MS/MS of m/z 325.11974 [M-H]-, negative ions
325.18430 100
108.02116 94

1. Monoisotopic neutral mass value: 326.1267
2. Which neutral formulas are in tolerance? C18H24ClFS (-0.3 ppm), C18H18N2O4 (+1.1 ppm), C15H25ClF2OS (-3.8 ppm); 23 CHNOPSFCl formulas within 5 ppm
3. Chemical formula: C18H18N2O4
4. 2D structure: c12ccccc1CC(C(N)=O)N2C(=O)COc1ccccc1OC
5. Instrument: Orbitrap ID-X
6. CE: stepped or merged NCE 20/60
